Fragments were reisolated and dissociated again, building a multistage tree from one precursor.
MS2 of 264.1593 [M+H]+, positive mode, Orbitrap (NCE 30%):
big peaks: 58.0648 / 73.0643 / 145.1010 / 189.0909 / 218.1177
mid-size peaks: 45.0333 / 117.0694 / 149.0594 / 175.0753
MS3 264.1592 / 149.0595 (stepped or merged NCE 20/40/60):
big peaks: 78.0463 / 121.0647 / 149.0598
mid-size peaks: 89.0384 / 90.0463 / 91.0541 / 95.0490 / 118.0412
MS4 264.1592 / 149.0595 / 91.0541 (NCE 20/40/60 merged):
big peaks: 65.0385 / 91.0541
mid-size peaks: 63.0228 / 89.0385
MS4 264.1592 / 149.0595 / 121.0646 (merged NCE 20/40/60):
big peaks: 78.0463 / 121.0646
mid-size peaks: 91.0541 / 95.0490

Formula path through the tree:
C15H22NO3+, minus C6H13NO gives C9H9O2+, minus C2H2O2 gives C7H7+
C15H22NO3+, minus C6H13NO gives C9H9O2+, minus CO gives C8H9O+
- Which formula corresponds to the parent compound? C15H21NO3
- Structure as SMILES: CCOC1CCNC(c2ccc(C(=O)OC)cc2)C1
